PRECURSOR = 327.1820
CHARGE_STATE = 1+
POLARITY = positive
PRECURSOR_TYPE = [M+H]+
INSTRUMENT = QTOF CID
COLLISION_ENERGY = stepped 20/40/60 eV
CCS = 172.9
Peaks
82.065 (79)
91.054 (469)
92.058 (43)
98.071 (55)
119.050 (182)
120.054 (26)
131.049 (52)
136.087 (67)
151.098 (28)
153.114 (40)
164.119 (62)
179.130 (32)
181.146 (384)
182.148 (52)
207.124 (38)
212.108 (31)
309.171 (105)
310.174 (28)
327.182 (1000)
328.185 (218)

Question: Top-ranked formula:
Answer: C18H22N4O2
Question: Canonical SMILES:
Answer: CCn1cnnc1C1CCN(C(=O)C2Cc3ccccc3O2)CC1
Question: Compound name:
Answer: 1-(2,3-dihydro-1-benzofuran-2-carbonyl)-4-(4-ethyl-4H-1,2,4-triazol-3-yl)piperidine
